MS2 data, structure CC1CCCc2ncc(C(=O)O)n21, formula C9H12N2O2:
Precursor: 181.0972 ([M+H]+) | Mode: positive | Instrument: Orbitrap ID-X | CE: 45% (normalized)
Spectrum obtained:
mz=121.0757 int=100 [C7H9N2+] | mz=163.0863 int=87 [C9H11N2O+] | mz=181.0969 int=74 [C9H13N2O2+] | mz=139.0499 int=39 [C6H7N2O2+] | mz=125.0342 int=18 [C5H5N2O2+] | mz=121.0393 int=12 [C6H5N2O+] | mz=135.0550 int=11 [C7H7N2O+]
